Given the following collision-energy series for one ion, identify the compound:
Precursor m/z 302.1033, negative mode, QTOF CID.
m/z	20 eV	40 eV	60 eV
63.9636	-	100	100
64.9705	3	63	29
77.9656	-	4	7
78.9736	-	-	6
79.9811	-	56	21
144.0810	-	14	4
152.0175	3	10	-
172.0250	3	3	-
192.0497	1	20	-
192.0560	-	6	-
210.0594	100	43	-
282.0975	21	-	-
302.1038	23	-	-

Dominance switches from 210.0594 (C10H12NO2S-) to 63.9636 (O2S-) across the collision energy range.
What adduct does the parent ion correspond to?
[M-H]-
Top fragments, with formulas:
282.0975 C14H17FNO2S-, 210.0594 C10H12NO2S-, 192.0497 C7H11FNO2S-, 152.0175 C7H6NOS-, 144.0810 C10H10N-, 79.9811 H2NO2S-, 64.9705 HO2S-, 63.9636 O2S-
Molecular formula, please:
C14H19F2NO2S
SMILES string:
CC(F)(F)CCS(=O)(=O)NC1CCCc2ccccc21
